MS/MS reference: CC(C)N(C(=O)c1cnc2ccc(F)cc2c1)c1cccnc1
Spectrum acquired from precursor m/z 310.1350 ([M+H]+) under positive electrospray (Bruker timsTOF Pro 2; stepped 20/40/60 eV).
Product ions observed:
s (> 30 %): m/z 310.136 [C18H17FN3O+]	268.088 [C15H11FN3O+]	146.041 [C9H5FN+]
m (5–30 %): m/z 176.051 [C10H7FNO+]	174.036 [C10H5FNO+]	173.052 [C10H6FN2+]	148.056 [C9H7FN+]	147.048 [C9H6FN+]	135.092 [C8H11N2+]	121.040 [C6H5N2O+]	101.039	96.045
Ion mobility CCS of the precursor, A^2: 173.1
